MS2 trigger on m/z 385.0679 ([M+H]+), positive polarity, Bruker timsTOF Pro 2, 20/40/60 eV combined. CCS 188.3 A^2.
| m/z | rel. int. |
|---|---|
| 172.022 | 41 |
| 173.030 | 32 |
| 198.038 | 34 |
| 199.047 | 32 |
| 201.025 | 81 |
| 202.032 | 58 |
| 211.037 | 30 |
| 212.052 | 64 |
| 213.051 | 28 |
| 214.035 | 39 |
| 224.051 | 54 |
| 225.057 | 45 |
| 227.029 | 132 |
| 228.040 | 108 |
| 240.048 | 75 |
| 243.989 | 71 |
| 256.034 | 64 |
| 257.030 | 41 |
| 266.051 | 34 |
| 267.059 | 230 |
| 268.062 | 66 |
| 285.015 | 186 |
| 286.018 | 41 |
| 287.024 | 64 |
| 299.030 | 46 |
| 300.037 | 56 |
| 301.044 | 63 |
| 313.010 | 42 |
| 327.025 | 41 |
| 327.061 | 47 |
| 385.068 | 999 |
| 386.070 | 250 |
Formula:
C19H16N2O3S2
Resolved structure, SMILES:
C=CCn1c(SC2CCOC2=O)nc2cc(-c3ccccc3)sc2c1=O
